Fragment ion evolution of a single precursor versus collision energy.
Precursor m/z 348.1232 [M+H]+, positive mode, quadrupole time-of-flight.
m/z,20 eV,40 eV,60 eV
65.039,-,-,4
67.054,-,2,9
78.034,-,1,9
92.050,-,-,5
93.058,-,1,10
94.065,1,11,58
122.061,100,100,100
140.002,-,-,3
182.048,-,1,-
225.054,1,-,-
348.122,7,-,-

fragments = 122.061 C7H8NO+, 94.065 C6H8N+, 93.058 C6H7N+
formula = C16H18ClN5O2
smiles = COc1ccc(CNC(=O)c2nc(N3CCCC3)ncc2Cl)cn1
